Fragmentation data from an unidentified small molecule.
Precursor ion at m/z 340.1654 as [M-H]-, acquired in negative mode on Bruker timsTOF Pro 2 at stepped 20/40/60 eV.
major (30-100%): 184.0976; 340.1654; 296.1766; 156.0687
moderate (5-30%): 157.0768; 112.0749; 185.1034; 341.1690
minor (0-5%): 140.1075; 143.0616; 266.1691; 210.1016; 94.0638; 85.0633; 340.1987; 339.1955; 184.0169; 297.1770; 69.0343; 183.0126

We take [M-H]-, so the intact neutral weighs 340.1654 + 1.0073 = 341.1727 Da.
There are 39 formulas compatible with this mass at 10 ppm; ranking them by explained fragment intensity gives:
C9H21F2N9O3 -2.5 ppm, 95%
C19H23N3O3 -3.7 ppm, 95%
C17H28NO4P -8.6 ppm, 95%
Rather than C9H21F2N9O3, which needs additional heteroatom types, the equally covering C19H23N3O3 is selected (-3.7 ppm, RDBE 10).
Fragment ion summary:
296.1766 C18H22N3O-, loss of carbon dioxide (CO2)
184.0976 C9H14NO3-, loss of C10H8N2
157.0768 C10H9N2-, loss of C9H13NO3
143.0616 C9H7N2-, loss of C10H15NO3
140.1075 C8H14NO-, loss of C11H8N2O2
112.0749 C6H10NO-, loss of C13H12N2O2
The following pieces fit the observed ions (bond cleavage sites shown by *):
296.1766 *CC1CN(Cc2cc(-c3ccccc3)n[nH]2)C2(CCC2)CO1
184.0976 *N1CC(CC(=O)O)OCC12CCC2
157.0768 *Cc1cc(-c2ccccc2)n[nH]1
143.0616 *c1cc(-c2ccccc2)n[nH]1
What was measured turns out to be O=C(O)CC1CN(Cc2cc(-c3ccccc3)n[nH]2)C2(CCC2)CO1, i.e. C19H23N3O3.
